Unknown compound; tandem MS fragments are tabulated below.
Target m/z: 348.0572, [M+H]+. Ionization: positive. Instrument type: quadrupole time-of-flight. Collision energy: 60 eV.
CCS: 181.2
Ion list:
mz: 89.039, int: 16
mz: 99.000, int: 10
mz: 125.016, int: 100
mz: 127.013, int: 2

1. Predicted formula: C16H14ClN3O2S
2. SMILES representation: c12cc(S(C)(=O)=O)ccc1ncnc2NCc1ccccc1Cl
